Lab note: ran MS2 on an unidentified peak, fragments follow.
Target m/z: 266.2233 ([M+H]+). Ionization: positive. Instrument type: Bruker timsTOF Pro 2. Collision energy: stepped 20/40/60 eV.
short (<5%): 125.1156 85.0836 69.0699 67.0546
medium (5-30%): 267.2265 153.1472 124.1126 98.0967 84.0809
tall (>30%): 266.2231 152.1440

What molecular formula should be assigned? C15H27N3O. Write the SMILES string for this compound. NC(=O)C1CCCN1C1CCN(CC2CCC2)CC1. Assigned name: 1-[1-(cyclobutylmethyl)piperidin-4-yl]pyrrolidine-2-carboxamide.
